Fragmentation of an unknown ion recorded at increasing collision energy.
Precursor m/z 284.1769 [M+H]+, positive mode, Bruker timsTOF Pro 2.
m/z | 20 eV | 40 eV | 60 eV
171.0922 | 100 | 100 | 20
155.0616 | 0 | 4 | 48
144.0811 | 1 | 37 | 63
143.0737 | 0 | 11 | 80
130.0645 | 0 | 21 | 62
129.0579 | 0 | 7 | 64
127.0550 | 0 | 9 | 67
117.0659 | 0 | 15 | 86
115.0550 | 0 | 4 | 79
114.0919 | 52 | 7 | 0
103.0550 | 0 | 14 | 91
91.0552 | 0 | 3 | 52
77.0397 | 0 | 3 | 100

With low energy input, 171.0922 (C11H11N2+) is the prominent product ion; with high energy input, 77.0397 (C6H5+) is.
Fragments	171.0922 C11H11N2+, 155.0616 C10H7N2+, 144.0811 C10H10N+, 143.0737 C10H9N+, 130.0645 C9H8N+, 129.0579 C9H7N+, 114.0919 C6H12NO+, 103.0550 C8H7+
Formula	C17H21N3O
Smiles	c1ccc(-n2cccn2)cc1C(C)NC(=O)CCC1CC1
